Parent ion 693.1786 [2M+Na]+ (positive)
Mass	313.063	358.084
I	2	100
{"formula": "C15H17N3O4S", "instrument": "Bruker timsTOF Pro 2", "collision_energy": "stepped 20/40/60 eV", "ccs": "235.0"}
